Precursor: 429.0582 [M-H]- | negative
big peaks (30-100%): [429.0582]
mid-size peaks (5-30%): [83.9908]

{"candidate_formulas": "C19H14N2O10 (+1.5 ppm), C21H14N6OS2 (-3.7 ppm), C21H20ClN2O2PS (-3.9 ppm), C11H19ClN6O8S (-4.4 ppm), C15H19ClF4N4S2 (-4.9 ppm); 167 CHNOPSFCl formulas within 5 ppm", "formula": "C21H14N6OS2", "fragments": "83.9908 C3H2NS-", "smiles": "O=c1c(N=Nc2nccs2)c(-c2ccccc2)[nH]n1-c1nc(-c2ccccc2)cs1", "name": "BTSA1", "instrument": "Orbitrap ID-X", "collision_energy": "NCE 20"}
